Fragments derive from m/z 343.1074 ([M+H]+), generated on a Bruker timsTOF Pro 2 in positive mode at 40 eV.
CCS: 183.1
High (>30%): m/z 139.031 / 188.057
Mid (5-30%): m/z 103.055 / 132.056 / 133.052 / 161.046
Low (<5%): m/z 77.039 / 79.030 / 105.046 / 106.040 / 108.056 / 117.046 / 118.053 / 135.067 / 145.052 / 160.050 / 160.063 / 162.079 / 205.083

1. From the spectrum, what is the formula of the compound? C16H15ClN6O
2. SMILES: CC(NC(=O)Nc1cnn(-c2ncccn2)c1)c1ccc(Cl)cc1
3. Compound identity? 1-[1-(4-chlorophenyl)ethyl]-3-[1-(pyrimidin-2-yl)-1H-pyrazol-4-yl]urea
